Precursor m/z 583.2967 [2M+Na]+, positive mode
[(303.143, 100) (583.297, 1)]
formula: C13H20N4O3
precursor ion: C26H40N8NaO6+
fragments: 303.143 C13H20N4NaO3+
instrument: Bruker timsTOF Pro 2
collision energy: 20 eV
ccs: 230.9
